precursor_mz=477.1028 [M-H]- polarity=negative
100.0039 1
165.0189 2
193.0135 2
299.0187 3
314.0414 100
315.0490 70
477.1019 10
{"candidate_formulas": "C13H27ClF4N4O4S2 (+0.5 ppm), C17H21F6N2O5P (+1.8 ppm), C22H22O12 (-2.2 ppm), C15H18F3N8O5P (+2.3 ppm), C27H15FN4O4 (+4.9 ppm); 220 CHNOPSFCl formulas within 5 ppm", "formula": "C22H22O12", "fragments": "315.0490 C16H11O7-; 314.0414 C16H10O7-", "neutral_losses": "C6H10O5 (an anhydrohexose) to 315.0490", "np_class": "Shikimates and Phenylpropanoids; Flavonoids; Flavonols", "smiles": "COc1cc(O)c2c(=O)c(OC3OC(CO)C(O)C(O)C3O)c(-c3ccc(O)c(O)c3)oc2c1", "name": "Rhamnetin 3-O-", "reported_from": "Oxytropis strobilacea, Oxytropis racemosa", "instrument": "Orbitrap ID-X", "collision_energy": "30% (normalized)"}
